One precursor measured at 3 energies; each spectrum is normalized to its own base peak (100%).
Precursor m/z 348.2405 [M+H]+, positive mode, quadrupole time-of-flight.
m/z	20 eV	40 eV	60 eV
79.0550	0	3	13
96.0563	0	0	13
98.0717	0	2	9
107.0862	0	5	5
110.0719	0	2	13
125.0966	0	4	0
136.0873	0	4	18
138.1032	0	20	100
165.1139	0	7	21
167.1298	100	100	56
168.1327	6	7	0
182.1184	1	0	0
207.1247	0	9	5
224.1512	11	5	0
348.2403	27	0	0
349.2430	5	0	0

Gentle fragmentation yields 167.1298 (C8H15N4+) as the main ion, while stronger fragmentation makes 138.1032 (C7H12N3+) the main ion.
Assign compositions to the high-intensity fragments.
224.1512 C10H18N5O+, 167.1298 C8H15N4+, 165.1139 C8H13N4+, 138.1032 C7H12N3+, 136.0873 C7H10N3+, 110.0719 C5H8N3+, 96.0563 C4H6N3+, 79.0550 C6H7+
Assigned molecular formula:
C18H29N5O2
Translate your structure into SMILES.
c1(C2CCCN(C(=O)CNC(=O)CCC3CCCC3)C2)n[nH]c(C)n1
